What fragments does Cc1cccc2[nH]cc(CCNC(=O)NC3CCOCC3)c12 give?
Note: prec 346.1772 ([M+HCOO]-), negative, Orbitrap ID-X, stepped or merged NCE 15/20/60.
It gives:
tall (above 30% of base peak):
44.998, 173.108, 300.171
medium (5-30%):
41.998
short (below 5%):
156.081
